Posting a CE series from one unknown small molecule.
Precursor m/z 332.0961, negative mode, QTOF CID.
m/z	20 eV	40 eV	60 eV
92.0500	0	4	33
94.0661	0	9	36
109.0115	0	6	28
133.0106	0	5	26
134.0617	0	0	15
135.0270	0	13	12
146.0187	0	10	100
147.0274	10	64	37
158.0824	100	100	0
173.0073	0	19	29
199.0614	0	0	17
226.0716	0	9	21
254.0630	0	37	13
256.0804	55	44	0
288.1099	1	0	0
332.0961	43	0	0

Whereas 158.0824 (C7H12NO3-) is the most intense fragment under gentle conditions, 146.0187 (C9H6S-) prevails under harsh ones.
adduct	[M-H]-
fragments	256.0804 C15H14NOS-; 254.0630 C15H12NOS-; 226.0716 C14H12NS-; 173.0073 C10H5OS-; 158.0824 C7H12NO3-; 147.0274 C9H7S-; 146.0187 C9H6S-; 135.0270 C8H7S-
formula	C17H19NO4S
smiles	COCC1(C(=O)O)CCN(C(=O)Cc2csc3ccccc23)C1
